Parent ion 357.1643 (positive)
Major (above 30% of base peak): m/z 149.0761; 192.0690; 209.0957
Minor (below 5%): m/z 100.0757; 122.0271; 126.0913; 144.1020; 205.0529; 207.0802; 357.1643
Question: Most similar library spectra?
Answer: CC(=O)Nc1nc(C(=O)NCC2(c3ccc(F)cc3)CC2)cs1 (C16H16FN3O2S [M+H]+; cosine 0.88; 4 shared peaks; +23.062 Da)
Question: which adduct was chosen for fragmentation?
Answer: [M+H]+
Question: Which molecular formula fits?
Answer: C17H25FN2O3S
Question: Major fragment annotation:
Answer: 209.0957 C7H17N2O3S+, 192.0690 C7H14NO3S+, 149.0761 C10H10F+
Question: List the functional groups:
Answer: tertiary amine; sulfonamide; benzene ring; morpholine; aryl fluoride
Question: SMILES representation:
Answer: O=S(=O)(CCCN1CCOCC1)NC1CCCc2ccc(F)cc21
Question: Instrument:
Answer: Orbitrap ID-X
Question: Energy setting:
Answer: NCE 30
